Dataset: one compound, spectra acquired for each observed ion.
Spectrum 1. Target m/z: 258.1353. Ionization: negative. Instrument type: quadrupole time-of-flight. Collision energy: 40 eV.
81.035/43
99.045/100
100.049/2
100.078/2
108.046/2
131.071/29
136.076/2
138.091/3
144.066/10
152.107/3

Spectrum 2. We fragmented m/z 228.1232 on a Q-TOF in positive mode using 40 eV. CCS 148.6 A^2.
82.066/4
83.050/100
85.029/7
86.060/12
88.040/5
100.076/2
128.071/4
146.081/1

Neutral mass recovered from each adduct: 259.1426 from 258.1353 as [M-H]-; 259.1421 from 228.1232 as [M+H-CH3OH]+.
- Which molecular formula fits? C12H21NO5
- Write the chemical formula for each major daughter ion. from the [M-H]- precursor, 152.107 C9H14NO-, 144.066 C6H10NO3-, 131.071 C6H11O3-, 99.045 C5H7O2-, 81.035 C5H5O-
- Compound: 2-[4-(3-methoxy-3-methylbutanoyl)morpholin-2-yl]acetic acid
- Please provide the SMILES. COC(C)(C)CC(=O)N1CCOC(CC(=O)O)C1
